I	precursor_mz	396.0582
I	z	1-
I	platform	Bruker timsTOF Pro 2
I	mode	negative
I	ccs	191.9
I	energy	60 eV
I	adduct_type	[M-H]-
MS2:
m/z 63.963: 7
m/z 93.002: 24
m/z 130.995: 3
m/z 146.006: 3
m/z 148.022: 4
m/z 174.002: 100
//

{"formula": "C17H19NO6S2", "smiles": "CC(C(=O)Nc1ccc2sc(C(=O)O)cc2c1)S(=O)(=O)C1CCOCC1"}
